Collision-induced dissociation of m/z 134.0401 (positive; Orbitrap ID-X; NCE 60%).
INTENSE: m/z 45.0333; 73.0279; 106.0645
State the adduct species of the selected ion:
[M+H-2H2O]+
Possible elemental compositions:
C8H8FNO2 (+0.3 ppm)
Elemental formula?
C8H8FNO2
Formula, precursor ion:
C8H5FN+
